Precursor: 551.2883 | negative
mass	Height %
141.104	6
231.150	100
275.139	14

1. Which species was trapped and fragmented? [2M-H]-
2. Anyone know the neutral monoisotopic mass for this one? 276.1474
3. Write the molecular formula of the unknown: C15H20N2O3
4. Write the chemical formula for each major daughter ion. 275.139 C15H19N2O3-; 231.150 C14H19N2O-; 141.104 C7H13N2O-
5. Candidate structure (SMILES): Cc1ccc(NC(=O)C2CCCCN2C)cc1C(=O)O
6. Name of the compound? 2-methyl-5-(1-methylpiperidine-2-amido)benzoic acid
7. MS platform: Bruker timsTOF Pro 2
8. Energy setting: 60 eV
9. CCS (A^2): 238.2
